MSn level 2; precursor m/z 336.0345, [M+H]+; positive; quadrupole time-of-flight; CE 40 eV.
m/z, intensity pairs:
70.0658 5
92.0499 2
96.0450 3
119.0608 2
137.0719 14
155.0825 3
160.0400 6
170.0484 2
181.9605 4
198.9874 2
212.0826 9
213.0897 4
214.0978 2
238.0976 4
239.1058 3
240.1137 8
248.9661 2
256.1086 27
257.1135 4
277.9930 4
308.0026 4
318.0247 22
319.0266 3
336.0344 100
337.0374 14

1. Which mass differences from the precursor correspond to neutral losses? H2O (water) to 318.0247, BrH (hydrogen bromide) to 256.1086
2. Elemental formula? C14H14BrN3O2
3. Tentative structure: c1(Oc2cc(N3CCC(O)C3)ncn2)ccccc1Br
